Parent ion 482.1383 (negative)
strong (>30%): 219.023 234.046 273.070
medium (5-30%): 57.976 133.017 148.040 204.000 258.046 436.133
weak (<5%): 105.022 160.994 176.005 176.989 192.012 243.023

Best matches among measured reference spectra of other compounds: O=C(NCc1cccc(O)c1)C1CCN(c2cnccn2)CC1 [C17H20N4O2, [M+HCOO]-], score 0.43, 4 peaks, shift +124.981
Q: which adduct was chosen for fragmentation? [M+HCOO]-
Mass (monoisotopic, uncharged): 437.1409
Formula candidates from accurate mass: C23H23N3O4S (-1.9 ppm), C14H22F3N9S2 (+2.1 ppm), C12H28N3O12P (-2.2 ppm), C15H31Cl2FN3O4P (-2.8 ppm); 106 CHNOPSFCl formulas within 5 ppm
Give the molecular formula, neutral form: C23H23N3O4S
Losses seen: CH2O2 (formic acid from the adduct) to 436.133
Putative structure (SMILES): CCOc1ccccc1NC(=O)Cc1csc2nc(-c3ccc(OC)c(OC)c3)cn12
Proposed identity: 2-[6-(3,4-DIMETHOXYPHENYL)IMIDAZO[2,1-B][1,3]THIAZOL-3-YL]-N-(2-ETHOXYPHENYL)ACETAMIDE
Instrument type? Orbitrap ID-X, MSn scans merged into one pseudo-MS2
Energy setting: NCE 15/20/40/60 merged
